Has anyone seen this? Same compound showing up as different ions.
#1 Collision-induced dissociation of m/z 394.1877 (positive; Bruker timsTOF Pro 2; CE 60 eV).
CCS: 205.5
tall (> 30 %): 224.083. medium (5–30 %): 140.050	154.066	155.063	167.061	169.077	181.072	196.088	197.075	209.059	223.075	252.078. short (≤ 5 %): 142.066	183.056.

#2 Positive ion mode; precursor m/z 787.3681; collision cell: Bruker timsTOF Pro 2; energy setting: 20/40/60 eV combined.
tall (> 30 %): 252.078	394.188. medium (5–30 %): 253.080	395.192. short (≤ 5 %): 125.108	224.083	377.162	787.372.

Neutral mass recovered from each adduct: 393.1804 from 394.1877 as [M+H]+; 393.1804 from 787.3681 as [2M+H]+.
- What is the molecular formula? C21H23N5O3
- Main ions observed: from the [M+H]+ precursor, 224.083 C13H10N3O+, 209.059 C14H9O2+, 196.088 C12H10N3+, 169.077 C11H9N2+, 140.050 C10H6N+
- 2D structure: Cn1c(=O)[nH]c2ncc(-c3cccc(C(=O)N4CCCC(CC(N)=O)C4)c3)cc21
